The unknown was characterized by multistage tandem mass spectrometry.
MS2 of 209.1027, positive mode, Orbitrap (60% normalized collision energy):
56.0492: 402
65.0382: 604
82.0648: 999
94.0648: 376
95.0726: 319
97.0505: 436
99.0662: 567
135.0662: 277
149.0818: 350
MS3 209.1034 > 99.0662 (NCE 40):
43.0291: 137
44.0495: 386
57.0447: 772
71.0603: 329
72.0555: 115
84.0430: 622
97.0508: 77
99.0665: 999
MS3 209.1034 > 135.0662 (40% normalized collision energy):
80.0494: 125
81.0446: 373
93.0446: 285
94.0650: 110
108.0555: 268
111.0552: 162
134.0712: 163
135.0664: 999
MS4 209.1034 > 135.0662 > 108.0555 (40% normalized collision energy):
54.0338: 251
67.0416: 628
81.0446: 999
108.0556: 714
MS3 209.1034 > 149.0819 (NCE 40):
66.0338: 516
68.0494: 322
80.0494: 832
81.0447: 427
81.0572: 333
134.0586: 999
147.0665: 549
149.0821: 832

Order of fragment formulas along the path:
C9H13N4O2+ -(C6H6O2)-> C3H7N4+
C9H13N4O2+ -(C3H6O2)-> C6H7N4+ -(CHN)-> C5H6N3+
C9H13N4O2+ -(C2H4O2)-> C7H9N4+
{"adduct": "[M+H]+", "formula": "C9H12N4O2", "smiles": "CC1=C(C(=O)O)C(C)n2ncnc2N1C", "name": "4,5,7-trimethyl-4H,7H-[1,2,4]triazolo[1,5-a]pyrimidine-6-carboxylic acid"}
